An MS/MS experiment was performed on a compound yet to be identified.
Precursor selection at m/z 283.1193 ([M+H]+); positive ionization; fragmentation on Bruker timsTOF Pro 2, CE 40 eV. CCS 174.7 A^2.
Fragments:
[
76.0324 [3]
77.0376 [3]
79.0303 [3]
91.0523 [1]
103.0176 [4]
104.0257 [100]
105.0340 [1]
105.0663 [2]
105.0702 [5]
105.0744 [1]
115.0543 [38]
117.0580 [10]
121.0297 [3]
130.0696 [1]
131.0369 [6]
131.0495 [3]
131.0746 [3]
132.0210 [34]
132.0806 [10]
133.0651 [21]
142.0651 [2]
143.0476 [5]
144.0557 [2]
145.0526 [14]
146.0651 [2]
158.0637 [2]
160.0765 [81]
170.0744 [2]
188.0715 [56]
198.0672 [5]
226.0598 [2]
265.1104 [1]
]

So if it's [M+H]+, the molecule itself is 283.1193 - 1.0073 = 282.1120 Da.
Of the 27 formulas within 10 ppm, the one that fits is C15H14N4O2 (+1.2 ppm, RDBE 11).
Annotated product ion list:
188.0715 C11H10NO2+, loss of C4H5N3
160.0765 C10H10NO+, loss of C5H5N3O
132.0806 C9H10N+, loss of C6H5N3O2
117.0580 C8H7N+, loss of C7H8N3O2
104.0257 C5H2N3+, loss of C10H13NO2
With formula C15H14N4O2, the structure that explains the spectrum is O=C(Nc1cnccn1)c1ccc(C(=O)NC2CC2)cc1.
